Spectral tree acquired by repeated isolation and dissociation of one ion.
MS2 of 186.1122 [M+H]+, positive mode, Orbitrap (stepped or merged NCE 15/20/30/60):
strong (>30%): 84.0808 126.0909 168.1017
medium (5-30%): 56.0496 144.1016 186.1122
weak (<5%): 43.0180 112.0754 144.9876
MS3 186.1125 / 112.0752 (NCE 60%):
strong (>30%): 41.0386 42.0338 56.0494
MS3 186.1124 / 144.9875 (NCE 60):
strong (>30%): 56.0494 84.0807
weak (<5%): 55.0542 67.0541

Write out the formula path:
C9H16NO3+, minus C3H6O2 gives C6H10NO+
formula	C9H15NO3
smiles	CC(=O)N1CCCCC1CC(=O)O
name	1-Acetyl-2-piperidineacetic Acid
